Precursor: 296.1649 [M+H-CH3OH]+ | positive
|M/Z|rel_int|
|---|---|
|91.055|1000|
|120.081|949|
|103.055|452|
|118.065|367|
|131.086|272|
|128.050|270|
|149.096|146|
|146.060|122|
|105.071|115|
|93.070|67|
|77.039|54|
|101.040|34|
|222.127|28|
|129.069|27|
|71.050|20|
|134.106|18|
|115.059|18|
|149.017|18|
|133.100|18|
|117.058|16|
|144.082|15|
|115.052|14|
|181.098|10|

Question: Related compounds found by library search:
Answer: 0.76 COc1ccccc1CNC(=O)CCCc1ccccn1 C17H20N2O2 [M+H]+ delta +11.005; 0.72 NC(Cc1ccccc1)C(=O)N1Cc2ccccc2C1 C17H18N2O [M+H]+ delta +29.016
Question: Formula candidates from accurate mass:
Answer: C13H25N7OS (-0.9 ppm), C20H25NO3 (+1.2 ppm), C15H25F4NO2 (+5.2 ppm), C14H27F2NO5 (-5.8 ppm), C11H30N5O2PS (-5.9 ppm); 28 CHNOPSFCl formulas within 10 ppm
Question: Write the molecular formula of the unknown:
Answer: C20H25NO3
Question: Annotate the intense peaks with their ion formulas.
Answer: 149.096 C10H13O+; 146.060 C9H8NO+; 131.086 C10H11+; 128.050 C9H6N+; 120.081 C8H10N+; 118.065 C8H8N+; 103.055 C8H7+; 91.055 C7H7+
Question: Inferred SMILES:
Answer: COC(CNC(=O)C(C)(O)C(C)c1ccccc1)c1ccccc1
Question: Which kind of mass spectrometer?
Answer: Bruker timsTOF Pro 2
Question: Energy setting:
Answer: 40 eV
Question: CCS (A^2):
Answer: 179.8
